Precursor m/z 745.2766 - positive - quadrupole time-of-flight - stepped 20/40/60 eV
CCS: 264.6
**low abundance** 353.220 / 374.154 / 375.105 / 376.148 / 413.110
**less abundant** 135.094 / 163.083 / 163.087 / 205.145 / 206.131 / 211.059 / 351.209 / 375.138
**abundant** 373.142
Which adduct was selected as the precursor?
[2M+H]+
Proposed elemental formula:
C19H21ClN4O2
Write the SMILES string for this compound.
c12c(CC(=O)N3CCNC(=O)C3c3ccccc3Cl)n[nH]c1CCCC2
What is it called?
3-(2-chlorophenyl)-4-[2-(4,5,6,7-tetrahydro-1H-indazol-3-yl)acetyl]piperazin-2-one
